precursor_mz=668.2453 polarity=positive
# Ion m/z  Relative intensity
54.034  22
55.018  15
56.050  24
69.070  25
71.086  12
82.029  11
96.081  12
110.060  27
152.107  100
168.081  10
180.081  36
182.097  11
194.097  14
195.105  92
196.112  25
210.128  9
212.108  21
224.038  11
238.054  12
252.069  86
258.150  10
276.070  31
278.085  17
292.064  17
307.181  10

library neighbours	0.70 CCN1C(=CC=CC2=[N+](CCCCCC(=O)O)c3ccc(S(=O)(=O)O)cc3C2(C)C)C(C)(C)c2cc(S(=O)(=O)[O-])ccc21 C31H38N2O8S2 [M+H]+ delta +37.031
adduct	[M]+
formula	C34H42N3O7S2+
fragments	276.070 C14H14NO3S+, 252.069 C12H14NO3S+, 212.108 C14H14NO+, 152.107 C9H14NO+, 110.060 C6H8NO+, 69.070 C5H9+, 56.050 C3H6N+, 54.034 C3H4N+
groups	amide, aniline nitrogen, sulfonic acid, benzene ring, alkyne
smiles	C#CCNC(=O)CCCCC[N+]1=C(C=CC=C2N(CC)c3ccc(S(=O)(=O)O)cc3C2(C)C)C(C)(C)c2cc(S(=O)(=O)O)ccc21
name	Cy3-YNE
instrument	Orbitrap ID-X
collision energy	NCE 60%
